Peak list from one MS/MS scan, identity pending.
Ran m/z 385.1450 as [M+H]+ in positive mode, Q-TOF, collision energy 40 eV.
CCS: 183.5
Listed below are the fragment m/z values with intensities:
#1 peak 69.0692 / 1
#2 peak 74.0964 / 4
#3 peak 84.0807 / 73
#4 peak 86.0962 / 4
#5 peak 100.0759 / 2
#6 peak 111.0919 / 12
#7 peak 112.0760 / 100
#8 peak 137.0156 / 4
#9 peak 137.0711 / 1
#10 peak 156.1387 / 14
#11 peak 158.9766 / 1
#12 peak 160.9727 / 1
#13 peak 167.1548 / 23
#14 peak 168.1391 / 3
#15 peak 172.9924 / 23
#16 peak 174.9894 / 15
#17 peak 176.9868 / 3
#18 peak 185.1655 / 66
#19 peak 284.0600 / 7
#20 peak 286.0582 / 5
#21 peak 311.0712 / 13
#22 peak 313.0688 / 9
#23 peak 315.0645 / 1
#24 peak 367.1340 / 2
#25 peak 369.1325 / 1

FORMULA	C19H26Cl2N2O2
GROUPS	amide, benzene ring, piperidine, aryl chloride
SMILES	CC(C)CNC(=O)C1CCCN(C(=O)CCc2cccc(Cl)c2Cl)C1
NAME	1-[3-(2,3-dichlorophenyl)propanoyl]-N-(2-methylpropyl)piperidine-3-carboxamide
